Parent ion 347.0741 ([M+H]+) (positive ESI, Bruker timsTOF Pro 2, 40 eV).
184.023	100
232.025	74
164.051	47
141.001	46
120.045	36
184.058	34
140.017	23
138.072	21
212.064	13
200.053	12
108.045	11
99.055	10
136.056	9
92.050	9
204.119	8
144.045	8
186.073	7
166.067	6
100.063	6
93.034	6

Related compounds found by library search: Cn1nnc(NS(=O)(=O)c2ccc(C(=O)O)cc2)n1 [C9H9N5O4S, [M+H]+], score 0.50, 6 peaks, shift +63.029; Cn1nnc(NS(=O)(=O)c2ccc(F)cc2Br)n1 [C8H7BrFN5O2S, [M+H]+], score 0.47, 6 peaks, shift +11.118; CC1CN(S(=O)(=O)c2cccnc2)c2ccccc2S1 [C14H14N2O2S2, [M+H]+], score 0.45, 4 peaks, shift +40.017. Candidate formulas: C10H16F6O4S (-1.5 ppm), C11H12F2N6O3S (+2.5 ppm), C14H17ClFN2O3P (+5.5 ppm); 121 CHNOPSFCl formulas within 10 ppm. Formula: C11H12F2N6O3S. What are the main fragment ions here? 232.025 C9H8F2NO2S+, 186.073 C9H10F2NO+, 184.058 C9H8F2NO+, 100.063 C2H6N5+, 92.050 C3H7FNO+. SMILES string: Cn1nnc(NS(=O)(=O)c2ccc(NC(=O)C(C)(F)F)cc2)n1.
